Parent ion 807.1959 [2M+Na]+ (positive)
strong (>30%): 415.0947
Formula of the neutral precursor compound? C18H20N2O6S
Resolved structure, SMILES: COc1ccc(CCNC(C)=O)cc1S(=O)(=O)Nc1ccc(C(=O)O)cc1
Which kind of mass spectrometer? Bruker timsTOF Pro 2
CE: 20/40/60 eV combined
CCS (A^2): 265.6
